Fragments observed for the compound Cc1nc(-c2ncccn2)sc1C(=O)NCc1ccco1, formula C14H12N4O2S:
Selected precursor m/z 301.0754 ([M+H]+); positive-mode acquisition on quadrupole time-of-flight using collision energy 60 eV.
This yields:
221.050	12% <C9H9N4OS+>;
204.023	14% <C9H6N3OS+>;
178.044	98% <C8H8N3S+>;
176.028	22% <C8H6N3S+>;
151.032	7%;
145.064	6%;
137.017	19% <C6H5N2S+>;
136.009	15% <C6H4N2S+>;
134.072	19%;
123.002	24% <C5H3N2S+>;
118.053	6%;
106.040	100%;
98.990	4%;
93.044	8%;
81.034	50% <C5H5O+>;
79.029	23% <C4H3N2+>;
73.011	23%;
72.003	4%;
70.995	27%
Collision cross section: 168.8
